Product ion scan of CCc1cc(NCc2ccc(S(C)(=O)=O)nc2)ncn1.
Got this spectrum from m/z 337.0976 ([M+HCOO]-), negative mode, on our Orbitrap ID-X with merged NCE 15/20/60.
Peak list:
tall [30-100%] at m/z 291.092 78.985.
medium [5-30%] at m/z 156.012 63.962 44.998.
